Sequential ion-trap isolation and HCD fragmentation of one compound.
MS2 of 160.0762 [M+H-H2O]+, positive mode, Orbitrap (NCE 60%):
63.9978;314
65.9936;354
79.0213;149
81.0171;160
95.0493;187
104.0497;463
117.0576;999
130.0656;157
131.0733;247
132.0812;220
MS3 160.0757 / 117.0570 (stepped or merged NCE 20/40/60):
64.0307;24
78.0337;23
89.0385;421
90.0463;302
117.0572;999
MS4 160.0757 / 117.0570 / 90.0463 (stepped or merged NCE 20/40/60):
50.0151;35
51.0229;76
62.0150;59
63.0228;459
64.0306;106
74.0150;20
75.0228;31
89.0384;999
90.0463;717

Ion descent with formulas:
C10H10NO+, minus C2H3O gives C8H7N+, minus CHN gives C7H6+
1. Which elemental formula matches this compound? C10H11NO2
2. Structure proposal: c1c(C(=O)O)ccc2c1CCCN2
